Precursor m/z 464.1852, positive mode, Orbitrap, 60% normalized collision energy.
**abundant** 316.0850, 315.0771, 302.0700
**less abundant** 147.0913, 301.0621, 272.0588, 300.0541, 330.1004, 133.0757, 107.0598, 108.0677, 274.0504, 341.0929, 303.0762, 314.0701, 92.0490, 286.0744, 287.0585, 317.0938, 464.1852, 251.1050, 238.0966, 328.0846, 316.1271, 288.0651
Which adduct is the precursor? [M+H]+. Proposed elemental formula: C25H26ClN5O2. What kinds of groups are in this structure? methoxy, secondary amine, aniline nitrogen, benzene ring, pyridine, pyrrolidine, imidazole. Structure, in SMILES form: COc1cc(OC)c(-c2cn3ccc(N4CCC(NCc5ccncc5)C4)cc3n2)cc1Cl.
